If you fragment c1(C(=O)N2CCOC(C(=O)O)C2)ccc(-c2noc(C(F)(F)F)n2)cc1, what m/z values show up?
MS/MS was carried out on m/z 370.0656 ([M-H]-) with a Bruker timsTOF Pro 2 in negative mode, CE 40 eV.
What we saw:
228.077	11	C12H10N3O2-
213.029	5	C11H5N2O3-
186.068	97	C10H8N3O-
172.050	7	C9H6N3O-
156.057	100	C9H6N3-
142.041	17	C8H4N3-
136.997	86	C3F3N2O-
130.053	15	C5H8NO3-
117.046	11	C7H5N2-
116.038	9	C7H4N2-
112.001	4
68.997	3	CF3-
CCS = 185.1
